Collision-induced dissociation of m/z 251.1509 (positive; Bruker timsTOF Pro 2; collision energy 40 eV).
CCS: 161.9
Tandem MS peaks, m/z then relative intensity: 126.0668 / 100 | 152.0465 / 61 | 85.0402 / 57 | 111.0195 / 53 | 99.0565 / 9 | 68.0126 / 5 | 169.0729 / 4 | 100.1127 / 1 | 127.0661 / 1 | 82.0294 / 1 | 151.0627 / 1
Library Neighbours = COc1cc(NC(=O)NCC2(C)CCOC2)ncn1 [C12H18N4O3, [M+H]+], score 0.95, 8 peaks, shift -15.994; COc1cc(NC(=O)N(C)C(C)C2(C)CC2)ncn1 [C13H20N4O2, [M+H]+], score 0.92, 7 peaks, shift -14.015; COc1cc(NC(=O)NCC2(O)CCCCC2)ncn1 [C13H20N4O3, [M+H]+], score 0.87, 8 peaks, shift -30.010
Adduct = [M+H]+
Neutral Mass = 250.1430
Candidate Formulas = C12H18N4O2 (+2.6 ppm), C10H23N2O3P (-4.0 ppm), C12H26OS2 (+4.5 ppm); 7 CHNOPSFCl formulas within 10 ppm
Formula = C12H18N4O2
Fragments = 169.0729 C6H9N4O2+, 152.0465 C6H6N3O2+, 126.0668 C5H8N3O+
Smiles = c1c(NC(=O)NCC2(CC)CC2)ncnc1OC
